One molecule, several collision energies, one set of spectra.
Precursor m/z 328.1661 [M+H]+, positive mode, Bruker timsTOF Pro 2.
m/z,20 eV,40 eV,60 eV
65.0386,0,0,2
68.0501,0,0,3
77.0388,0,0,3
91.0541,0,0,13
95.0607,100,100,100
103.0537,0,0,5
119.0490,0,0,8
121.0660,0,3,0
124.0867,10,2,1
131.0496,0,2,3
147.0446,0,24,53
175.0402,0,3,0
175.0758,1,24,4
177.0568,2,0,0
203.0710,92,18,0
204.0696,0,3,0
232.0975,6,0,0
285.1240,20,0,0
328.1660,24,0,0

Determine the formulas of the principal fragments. 203.0710 C12H11O3+; 175.0758 C11H11O2+; 147.0446 C9H7O2+; 124.0867 C6H10N3+; 95.0607 C5H7N2+; 91.0541 C7H7+
Identify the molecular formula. C18H21N3O3
Deduced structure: CCOc1ccc2c(c1)C=C(C(=O)N(C)Cc1cnn(C)c1)CO2
Which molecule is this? 6-ethoxy-N-methyl-N-[(1-methyl-1H-pyrazol-4-yl)methyl]-2H-chromene-3-carboxamide
